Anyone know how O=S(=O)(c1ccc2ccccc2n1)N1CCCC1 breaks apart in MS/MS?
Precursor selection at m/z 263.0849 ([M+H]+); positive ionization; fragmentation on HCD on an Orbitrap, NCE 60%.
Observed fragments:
above 30% of base peak:
146.0596,128.0491
5-30%:
129.0443,118.0317,75.9848,70.0648,55.0540
below 5%:
157.0755,130.0647,119.0487,95.0487,91.0538
